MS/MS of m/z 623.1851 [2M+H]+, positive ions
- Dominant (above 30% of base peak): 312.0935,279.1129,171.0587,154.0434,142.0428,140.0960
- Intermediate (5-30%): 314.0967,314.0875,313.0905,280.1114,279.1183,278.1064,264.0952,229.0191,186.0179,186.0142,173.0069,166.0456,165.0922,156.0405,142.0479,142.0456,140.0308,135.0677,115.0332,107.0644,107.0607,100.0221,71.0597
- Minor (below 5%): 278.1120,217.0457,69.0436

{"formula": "C12H17N5OS2", "fragments": "171.0587 C7H11N2OS+; 142.0428 C5H8N3S+; 107.0607 C6H7N2+", "rdbe": "7", "smiles": "CC(C)(C)c1nnc(CSc2nnc(NC3CC3)s2)o1", "instrument": "Bruker timsTOF Pro 2", "collision_energy": "60 eV", "ccs": "241.7"}
